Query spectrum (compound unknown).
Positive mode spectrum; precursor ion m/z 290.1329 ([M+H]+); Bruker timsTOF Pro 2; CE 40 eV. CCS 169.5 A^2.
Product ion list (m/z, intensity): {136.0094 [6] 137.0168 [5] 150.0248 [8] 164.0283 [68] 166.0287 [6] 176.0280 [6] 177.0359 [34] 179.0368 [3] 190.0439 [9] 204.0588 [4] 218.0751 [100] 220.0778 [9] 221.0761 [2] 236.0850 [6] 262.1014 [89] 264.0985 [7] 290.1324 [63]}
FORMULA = C15H19N3OS
SMILES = c1nc(N2CCC(OC3CCC3)CC2)c2ccsc2n1
NAME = 4-cyclobutoxy-1-{thieno[2,3-d]pyrimidin-4-yl}piperidine
